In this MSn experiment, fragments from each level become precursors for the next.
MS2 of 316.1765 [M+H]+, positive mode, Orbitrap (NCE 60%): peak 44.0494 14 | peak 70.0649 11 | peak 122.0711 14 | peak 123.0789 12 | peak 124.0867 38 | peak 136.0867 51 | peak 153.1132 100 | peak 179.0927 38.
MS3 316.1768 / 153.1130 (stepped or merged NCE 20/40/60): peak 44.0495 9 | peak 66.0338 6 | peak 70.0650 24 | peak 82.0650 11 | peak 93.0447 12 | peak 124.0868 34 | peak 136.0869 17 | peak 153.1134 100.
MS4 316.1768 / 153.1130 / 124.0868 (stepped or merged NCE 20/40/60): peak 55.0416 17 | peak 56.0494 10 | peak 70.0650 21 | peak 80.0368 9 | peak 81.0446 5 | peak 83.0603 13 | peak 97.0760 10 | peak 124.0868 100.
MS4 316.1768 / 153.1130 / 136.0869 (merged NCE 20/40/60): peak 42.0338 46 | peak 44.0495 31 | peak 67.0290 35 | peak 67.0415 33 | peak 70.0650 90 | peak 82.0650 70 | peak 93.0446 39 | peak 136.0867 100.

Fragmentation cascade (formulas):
C16H22N5O2+, minus C9H9NO2 gives C7H13N4+, minus CH3N gives C6H10N3+
C16H22N5O2+, minus C9H9NO2 gives C7H13N4+, minus H3N gives C7H10N3+
FORMULA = C16H21N5O2
SMILES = c1(CNC(=O)Nc2ccc(OC)cc2C)nccc(N(C)C)n1
